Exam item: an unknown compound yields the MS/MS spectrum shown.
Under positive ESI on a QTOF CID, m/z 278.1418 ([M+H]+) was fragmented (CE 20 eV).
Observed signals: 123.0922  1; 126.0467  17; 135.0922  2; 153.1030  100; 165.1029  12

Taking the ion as [M+H]+, the neutral mass is 278.1418 - 1.0073 = 277.1345 Da.
Mass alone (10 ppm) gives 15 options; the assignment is C13H16FN5O, error +2.3 ppm, RDBE 8.
Formulas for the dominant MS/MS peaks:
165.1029 C9H13N2O+, loss of C4H4FN3
153.1030 C8H13N2O+, loss of C5H4FN3
126.0467 C5H5FN3+, loss of C8H12N2O
Pieces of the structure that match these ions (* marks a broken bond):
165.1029 *CC1CCOC1c1cnn(C)c1
153.1030 *C1CCOC1c1cnn(C)c1
126.0467 *CNc1ncc(F)cn1
Taken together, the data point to C1COC(c2cnn(C)c2)C1CNc1ncc(F)cn1 (C13H16FN5O).
